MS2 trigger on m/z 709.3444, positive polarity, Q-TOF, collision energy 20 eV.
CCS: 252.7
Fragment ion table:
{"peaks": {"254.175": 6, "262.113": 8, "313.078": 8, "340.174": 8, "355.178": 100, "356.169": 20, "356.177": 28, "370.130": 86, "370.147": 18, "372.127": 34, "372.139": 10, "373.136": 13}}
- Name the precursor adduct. [2M+H]+
- Determine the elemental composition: C19H22N4O3
- Assign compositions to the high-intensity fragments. 355.178 C19H23N4O3+
